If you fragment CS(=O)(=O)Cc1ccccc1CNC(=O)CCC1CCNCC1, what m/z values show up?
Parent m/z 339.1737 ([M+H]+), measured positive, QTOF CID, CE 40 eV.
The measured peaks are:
strong (>30%): 140.108 119.050 183.048 122.097
medium (5-30%): 200.075 95.086 120.081 93.070 98.097 84.082 91.055 96.081
weak (<5%): 97.065 105.070
